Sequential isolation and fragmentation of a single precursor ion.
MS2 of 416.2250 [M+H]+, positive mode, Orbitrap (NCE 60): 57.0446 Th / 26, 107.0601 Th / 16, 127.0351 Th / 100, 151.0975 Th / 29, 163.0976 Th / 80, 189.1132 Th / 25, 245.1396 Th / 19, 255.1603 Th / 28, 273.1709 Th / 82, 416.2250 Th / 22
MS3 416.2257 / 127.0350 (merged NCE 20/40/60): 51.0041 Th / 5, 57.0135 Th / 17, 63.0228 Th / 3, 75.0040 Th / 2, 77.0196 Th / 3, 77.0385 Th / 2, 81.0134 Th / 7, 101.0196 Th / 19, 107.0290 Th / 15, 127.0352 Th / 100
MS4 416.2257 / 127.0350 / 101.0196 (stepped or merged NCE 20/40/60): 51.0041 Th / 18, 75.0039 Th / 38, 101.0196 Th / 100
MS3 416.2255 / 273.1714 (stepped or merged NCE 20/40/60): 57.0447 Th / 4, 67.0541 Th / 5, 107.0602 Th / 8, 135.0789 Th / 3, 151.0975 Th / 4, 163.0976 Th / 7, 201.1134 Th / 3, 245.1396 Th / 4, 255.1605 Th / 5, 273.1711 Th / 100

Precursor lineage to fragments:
C22H28F2N5O+, minus C15H23N5O gives C7H5F2+, minus C2H2 gives C5H3F2+
C22H28F2N5O+, minus C7H7F2N gives C15H21N4O+
{"formula": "C22H27F2N5O", "smiles": "O=C(CCC1CCN(c2cc(NC3CC3)ncn2)CC1)NCc1cc(F)ccc1F", "name": "3-{1-[6-(CYCLOPROPYLAMINO)PYRIMIDIN-4-YL]PIPERIDIN-4-YL}-N-[(2,5-DIFLUOROPHENYL)METHYL]PROPANAMIDE"}
